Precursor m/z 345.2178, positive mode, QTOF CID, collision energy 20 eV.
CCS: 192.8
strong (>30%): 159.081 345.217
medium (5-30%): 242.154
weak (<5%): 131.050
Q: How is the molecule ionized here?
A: [M+H]+
Q: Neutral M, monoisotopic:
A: 344.2100
Q: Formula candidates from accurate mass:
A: C20H28N2O3 (+1.5 ppm), C18H33O4P (-3.3 ppm), C10H29FN8O2S (-3.8 ppm), C18H27F3N2O (+8.6 ppm); 27 CHNOPSFCl formulas within 10 ppm
Q: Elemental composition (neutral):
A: C20H28N2O3
Q: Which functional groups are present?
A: amide; carbamate; benzene ring; piperidine
Q: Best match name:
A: ethyl N-[1-(4-cyclobutylbenzoyl)piperidin-4-yl]-N-methylcarbamate
Q: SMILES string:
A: CCOC(=O)N(C)C1CCN(C(=O)c2ccc(C3CCC3)cc2)CC1
